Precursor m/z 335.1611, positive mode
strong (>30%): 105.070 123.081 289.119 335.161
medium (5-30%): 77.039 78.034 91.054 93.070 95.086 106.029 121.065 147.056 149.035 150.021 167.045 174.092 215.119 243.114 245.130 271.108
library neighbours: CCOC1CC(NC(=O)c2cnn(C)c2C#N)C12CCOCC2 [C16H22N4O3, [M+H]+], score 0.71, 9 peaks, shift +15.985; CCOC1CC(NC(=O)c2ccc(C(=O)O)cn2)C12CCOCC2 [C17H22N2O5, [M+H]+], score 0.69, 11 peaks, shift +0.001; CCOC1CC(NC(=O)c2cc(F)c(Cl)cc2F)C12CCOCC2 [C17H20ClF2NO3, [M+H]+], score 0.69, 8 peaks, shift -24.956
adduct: [M+H]+
candidate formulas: C17H22N2O5 (+2.8 ppm), C13H26F3O4P (+5.2 ppm), C17H31ClS2 (-5.2 ppm); 46 CHNOPSFCl formulas within 10 ppm
formula: C17H22N2O5
neutral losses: C2H6O (ethanol) to 289.119
name: 4-{[(1R,3R)-3-ethoxy-7-oxaspiro[3.5]nonan-1-yl]carbamoyl}pyridine-2-carboxylic acid
smiles: CCOC1CC(NC(=O)c2ccnc(C(=O)O)c2)C12CCOCC2
instrument: Bruker timsTOF Pro 2
collision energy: stepped 20/40/60 eV
ccs: 186.8
